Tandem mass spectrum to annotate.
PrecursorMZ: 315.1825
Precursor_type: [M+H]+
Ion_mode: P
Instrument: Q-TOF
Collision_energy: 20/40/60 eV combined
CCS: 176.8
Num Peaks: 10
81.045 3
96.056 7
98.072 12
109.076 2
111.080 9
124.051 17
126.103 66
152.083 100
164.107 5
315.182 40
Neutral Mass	314.1743
Formula	C17H22N4O2
Rdbe	9
Groups	urea, benzene ring, pyrazole
Smiles	CCc1cc(NC(=O)NC2CCOC2c2ccccc2)n(C)n1
